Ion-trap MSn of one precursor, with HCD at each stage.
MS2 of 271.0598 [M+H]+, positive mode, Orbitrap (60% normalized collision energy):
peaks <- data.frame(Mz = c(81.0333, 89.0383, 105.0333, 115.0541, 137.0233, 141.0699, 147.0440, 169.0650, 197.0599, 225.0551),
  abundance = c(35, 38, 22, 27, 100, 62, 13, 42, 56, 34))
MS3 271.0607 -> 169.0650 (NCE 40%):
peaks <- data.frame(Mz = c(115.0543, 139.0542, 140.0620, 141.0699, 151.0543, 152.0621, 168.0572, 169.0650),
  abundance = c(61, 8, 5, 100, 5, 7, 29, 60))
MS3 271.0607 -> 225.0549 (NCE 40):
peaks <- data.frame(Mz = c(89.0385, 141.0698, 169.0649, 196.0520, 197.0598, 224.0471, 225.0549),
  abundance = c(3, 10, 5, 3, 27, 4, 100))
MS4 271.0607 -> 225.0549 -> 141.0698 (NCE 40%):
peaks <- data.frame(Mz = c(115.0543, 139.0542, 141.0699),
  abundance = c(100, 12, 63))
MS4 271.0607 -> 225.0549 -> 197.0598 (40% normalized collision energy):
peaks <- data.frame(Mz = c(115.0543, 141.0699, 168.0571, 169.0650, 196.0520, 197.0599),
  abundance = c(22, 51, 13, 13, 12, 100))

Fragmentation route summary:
C15H11O5+ -(CH2O2)-> C14H9O3+ -(CO)-> C13H9O2+
1. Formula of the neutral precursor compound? C15H10O5
2. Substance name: 7,3',4'-Trihydroxyflavone
3. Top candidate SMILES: O=c1cc(-c2ccc(O)c(O)c2)oc2cc(O)ccc12
4. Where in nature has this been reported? Vicia faba, Trigonella foenum-graecum, Sophora mollis, Baptisia simplicifolia, among others
